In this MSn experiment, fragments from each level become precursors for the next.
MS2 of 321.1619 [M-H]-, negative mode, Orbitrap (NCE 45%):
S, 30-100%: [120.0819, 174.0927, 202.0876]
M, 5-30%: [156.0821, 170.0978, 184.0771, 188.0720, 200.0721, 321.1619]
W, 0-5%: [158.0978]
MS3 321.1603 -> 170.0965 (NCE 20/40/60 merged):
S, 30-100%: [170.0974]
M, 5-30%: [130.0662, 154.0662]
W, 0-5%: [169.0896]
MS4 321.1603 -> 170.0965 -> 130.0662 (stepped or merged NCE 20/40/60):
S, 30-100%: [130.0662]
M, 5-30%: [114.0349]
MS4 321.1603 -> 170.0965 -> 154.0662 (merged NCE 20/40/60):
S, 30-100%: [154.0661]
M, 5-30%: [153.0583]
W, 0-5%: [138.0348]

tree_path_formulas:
C20H21N2O2- -(C8H9NO2)-> C12H12N- -(C3H4)-> C9H8N-
C20H21N2O2- -(C8H9NO2)-> C12H12N- -(CH4)-> C11H8N-
Neutral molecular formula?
C20H22N2O2
Structure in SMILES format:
Cc1cccc(C)c1NC(=O)C1CC(=O)N(Cc2ccccc2)C1
